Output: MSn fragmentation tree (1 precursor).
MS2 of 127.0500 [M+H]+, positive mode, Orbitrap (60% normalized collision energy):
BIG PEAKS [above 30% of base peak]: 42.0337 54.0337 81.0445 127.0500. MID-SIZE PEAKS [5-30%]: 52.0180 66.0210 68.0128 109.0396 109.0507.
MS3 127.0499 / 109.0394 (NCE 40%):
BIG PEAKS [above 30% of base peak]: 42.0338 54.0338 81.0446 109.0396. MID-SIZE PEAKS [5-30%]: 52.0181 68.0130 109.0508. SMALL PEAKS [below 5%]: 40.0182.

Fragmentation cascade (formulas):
C5H7N2O2+, minus H2O gives C5H5N2O+
Formula	C5H6N2O2
Smiles	Cn1cnc(C(=O)O)c1
